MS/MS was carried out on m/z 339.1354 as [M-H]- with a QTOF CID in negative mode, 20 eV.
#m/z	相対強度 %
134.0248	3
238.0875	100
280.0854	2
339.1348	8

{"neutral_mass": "340.1423", "candidate_formulas": "C19H20N2O4 (+1.1 ppm), C16H21FN2O5 (-2.3 ppm), C18H23F2O2P (+6.8 ppm), C14H26FO6P (-7.1 ppm), C7H17F5N8O2 (+9.4 ppm); 62 CHNOPSFCl formulas within 10 ppm", "formula": "C19H20N2O4", "precursor_ion": "C19H19N2O4-", "fragments": "238.0875 C15H12NO2-", "smiles": "O=C(Nc1ccccc1O)C(Cc1ccccc1)N1CCCOC1=O"}
